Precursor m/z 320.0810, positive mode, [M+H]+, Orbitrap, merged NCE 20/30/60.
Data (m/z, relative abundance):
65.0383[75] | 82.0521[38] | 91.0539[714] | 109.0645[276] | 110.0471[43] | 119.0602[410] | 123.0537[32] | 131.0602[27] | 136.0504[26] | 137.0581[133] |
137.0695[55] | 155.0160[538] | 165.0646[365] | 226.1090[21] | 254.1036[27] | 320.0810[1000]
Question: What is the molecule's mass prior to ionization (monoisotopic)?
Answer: 319.0739
Question: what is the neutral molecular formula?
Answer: C13H13N5O3S
Question: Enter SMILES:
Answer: N(c1nc2nc(C)cc(=O)n2[nH]1)S(=O)(=O)c1ccc(C)cc1
